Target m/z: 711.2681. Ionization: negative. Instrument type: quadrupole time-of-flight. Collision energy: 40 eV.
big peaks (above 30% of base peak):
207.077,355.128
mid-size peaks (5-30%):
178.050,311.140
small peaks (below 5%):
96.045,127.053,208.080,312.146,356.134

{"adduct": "[2M-H]-", "formula": "C19H20N2O5", "fragments": "355.128 C19H19N2O5-, 311.140 C18H19N2O3-, 207.077 C10H11N2O3-, 178.050 C9H8NO3-", "groups": "carboxylic acid; amide; lactam; benzene ring; furan", "smiles": "O=C(O)c1ccc(CNC(=O)C2CC(=O)N(CCc3ccccc3)C2)o1"}
